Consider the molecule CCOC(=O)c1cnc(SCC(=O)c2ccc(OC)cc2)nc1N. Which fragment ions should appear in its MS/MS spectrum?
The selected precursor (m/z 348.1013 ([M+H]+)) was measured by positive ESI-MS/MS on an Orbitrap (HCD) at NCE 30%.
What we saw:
 ProductMz  Abundance      label
--------------------------------
  135.0439       1.00    C8H7O2+
  212.0128       0.17
  348.1017       0.14 C16H18N3O4S+
  240.0443       0.12 C9H10N3O3S+
  212.0492       0.08
  184.0177       0.07 C6H6N3O2S+
  320.0707       0.03 C14H14N3O4S+
  302.0605       0.02 C14H12N3O3S+
